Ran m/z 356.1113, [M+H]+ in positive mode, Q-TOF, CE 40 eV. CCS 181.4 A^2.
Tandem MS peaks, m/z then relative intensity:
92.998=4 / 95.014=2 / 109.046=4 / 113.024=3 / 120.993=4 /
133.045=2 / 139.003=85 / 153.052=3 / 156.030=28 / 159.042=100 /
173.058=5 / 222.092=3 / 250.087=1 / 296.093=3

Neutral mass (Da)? 355.1031
Elemental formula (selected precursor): C17H17F3NO4+
Fragment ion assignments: 296.093 C17H14NO4+, 173.058 C9H8F3+, 156.030 C6H6NO4+, 139.003 C6H3O4+
How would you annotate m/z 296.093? C17H14NO4+
Q: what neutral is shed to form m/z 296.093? F3H3
Assigned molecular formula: C17H16F3NO4
Degrees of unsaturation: 9
Identify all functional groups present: carboxylic acid; amide; benzene ring; furan; trifluoromethyl
Proposed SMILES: CC(C)(CNC(=O)c1cc(C(=O)O)co1)c1ccc(C(F)(F)F)cc1
